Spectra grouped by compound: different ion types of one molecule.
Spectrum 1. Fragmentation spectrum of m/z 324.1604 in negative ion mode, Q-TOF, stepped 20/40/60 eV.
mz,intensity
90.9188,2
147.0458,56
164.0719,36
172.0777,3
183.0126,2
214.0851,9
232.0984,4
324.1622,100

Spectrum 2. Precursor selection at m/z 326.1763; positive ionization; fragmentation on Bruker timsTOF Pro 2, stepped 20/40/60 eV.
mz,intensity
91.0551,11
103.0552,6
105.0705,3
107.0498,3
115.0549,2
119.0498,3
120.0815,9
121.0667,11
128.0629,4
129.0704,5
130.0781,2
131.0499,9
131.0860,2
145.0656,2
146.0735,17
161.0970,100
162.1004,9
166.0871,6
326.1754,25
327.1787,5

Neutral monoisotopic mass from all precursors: 325.1677 from 324.1604 as [M-H]-, 325.1690 from 326.1763 as [M+H]+.
{"formula": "C20H23NO3", "fragments": "from the [M+H]+ precursor, 161.0970 C11H13O+, 146.0735 C10H10O+, 121.0667 C8H9O+, 120.0815 C8H10N+, 91.0551 C7H7+", "smiles": "COc1ccc2c(c1)CC(NC(Cc1ccccc1)C(=O)O)CC2"}
